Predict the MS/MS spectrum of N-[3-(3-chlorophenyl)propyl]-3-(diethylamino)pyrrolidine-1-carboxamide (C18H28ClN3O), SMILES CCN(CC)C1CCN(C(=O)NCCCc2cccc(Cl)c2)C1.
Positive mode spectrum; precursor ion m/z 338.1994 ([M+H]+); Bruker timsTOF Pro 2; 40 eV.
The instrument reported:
70.0651:23 72.0810:6 74.0962:6 84.0806:4 85.0396:5 86.0963:9 96.0447:8 98.0967:10 100.0757:5 113.0714:5 115.1234:22 125.0157:5 126.1282:16 141.1028:100 143.1551:6 169.1339:56
